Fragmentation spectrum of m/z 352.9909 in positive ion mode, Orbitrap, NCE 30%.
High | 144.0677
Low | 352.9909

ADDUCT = [M+H]+
CANDIDATE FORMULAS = C15H10Cl2N2O2S (-1.1 ppm), C12H4F4O8 (-1.7 ppm), C11H5N4O8P (-2.5 ppm), C9H4F3N4O6P (+4.5 ppm); 70 CHNOPSFCl formulas within 5 ppm
FORMULA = C15H10Cl2N2O2S
SMILES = O=S(=O)(Nc1cccc2cccnc12)c1ccc(Cl)c(Cl)c1
NAME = 3,4-dichloro-N-(8-quinolinyl)benzenesulfonamide
